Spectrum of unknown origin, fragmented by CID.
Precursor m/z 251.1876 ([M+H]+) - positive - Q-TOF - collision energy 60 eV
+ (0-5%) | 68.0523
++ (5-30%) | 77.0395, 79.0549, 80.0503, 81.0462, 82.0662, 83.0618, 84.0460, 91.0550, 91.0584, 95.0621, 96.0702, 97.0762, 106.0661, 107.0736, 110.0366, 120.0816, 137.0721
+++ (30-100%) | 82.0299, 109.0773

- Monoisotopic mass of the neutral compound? 250.1794
- Which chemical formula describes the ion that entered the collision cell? C13H23N4O+
- Main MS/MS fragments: 82.0299 C4H4NO+, 79.0549 C6H7+, 77.0395 C6H5+
- What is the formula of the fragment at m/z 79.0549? C6H7+
- Which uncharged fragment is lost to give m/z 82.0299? C9H19N3
- Best-fit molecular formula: C13H22N4O
- rdbe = 5
- Substructure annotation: amide
- Annotated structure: CCCCC1CCCC1NC(=O)c1cn(C)nn1
- Name: N-(2-butylcyclopentyl)-1-methyl-1H-1,2,3-triazole-4-carboxamide
